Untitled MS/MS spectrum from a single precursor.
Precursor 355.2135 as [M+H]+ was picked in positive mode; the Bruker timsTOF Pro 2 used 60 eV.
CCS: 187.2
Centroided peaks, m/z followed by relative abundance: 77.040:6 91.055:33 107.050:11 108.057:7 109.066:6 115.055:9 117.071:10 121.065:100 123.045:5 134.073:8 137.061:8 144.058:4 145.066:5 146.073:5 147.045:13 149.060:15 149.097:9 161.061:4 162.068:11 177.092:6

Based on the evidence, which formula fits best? C20H26N4O2. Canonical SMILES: COc1ccc2c(c1)C(NC1CCN(c3ncccn3)CC1)CCCO2.
